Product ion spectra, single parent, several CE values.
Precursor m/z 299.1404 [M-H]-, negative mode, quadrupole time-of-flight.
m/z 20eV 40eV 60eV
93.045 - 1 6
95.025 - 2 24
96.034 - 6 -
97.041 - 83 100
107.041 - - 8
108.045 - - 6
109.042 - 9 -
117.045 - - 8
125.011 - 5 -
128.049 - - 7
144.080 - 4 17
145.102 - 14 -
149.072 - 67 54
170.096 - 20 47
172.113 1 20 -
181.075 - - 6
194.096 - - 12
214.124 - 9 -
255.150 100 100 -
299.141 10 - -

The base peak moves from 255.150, C16H19N2O-, at the lowest energy to 97.041, C4H5N2O-, at the highest.
- Label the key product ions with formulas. 255.150 C16H19N2O-; 172.113 C12H14N-; 170.096 C12H12N-; 149.072 C8H9N2O-; 145.102 C11H13-; 144.080 C10H10N-; 97.041 C4H5N2O-; 95.025 C4H3N2O-
- Give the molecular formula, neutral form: C17H20N2O3
- Annotated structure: Cc1ccc(C)c(C2CCCN2Cc2nc(C(=O)O)co2)c1
- Name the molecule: 2-{[2-(2,5-dimethylphenyl)pyrrolidin-1-yl]methyl}-1,3-oxazole-4-carboxylic acid
